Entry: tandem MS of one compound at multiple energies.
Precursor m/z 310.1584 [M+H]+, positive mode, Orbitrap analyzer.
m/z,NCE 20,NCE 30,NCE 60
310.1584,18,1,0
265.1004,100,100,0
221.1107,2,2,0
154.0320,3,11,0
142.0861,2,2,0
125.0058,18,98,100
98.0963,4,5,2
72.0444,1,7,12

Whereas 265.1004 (C13H17N2O2S+) is the most intense fragment under gentle conditions, 125.0058 (C6H5OS+) prevails under harsh ones.
1. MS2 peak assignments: 265.1004 C13H17N2O2S+, 154.0320 C7H8NOS+, 125.0058 C6H5OS+, 72.0444 C3H6NO+
2. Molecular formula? C15H23N3O2S
3. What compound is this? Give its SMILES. Cc1csc(C(=O)NCC2CCN(C(=O)N(C)C)CC2)c1
